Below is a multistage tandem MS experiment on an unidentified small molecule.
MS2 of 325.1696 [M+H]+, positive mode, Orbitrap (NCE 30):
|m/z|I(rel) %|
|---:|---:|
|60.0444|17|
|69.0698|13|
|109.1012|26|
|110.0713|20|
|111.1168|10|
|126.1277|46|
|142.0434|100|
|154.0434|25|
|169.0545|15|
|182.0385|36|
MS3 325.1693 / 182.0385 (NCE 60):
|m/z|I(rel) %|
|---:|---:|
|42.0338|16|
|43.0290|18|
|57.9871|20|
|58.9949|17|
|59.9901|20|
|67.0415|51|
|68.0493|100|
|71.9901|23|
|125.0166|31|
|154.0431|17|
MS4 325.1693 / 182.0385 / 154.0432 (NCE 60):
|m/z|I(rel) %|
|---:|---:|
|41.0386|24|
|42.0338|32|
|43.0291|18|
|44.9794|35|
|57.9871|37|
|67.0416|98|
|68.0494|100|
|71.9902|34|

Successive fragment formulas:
C15H25N4O2S+, minus C8H17NO gives C7H8N3OS+, minus CO gives C6H8N3S+
1. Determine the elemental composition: C15H24N4O2S
2. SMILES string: CC1CCCC(NC(=O)C[S+]([O-])c2n[nH]c(C3CC3)n2)C1C
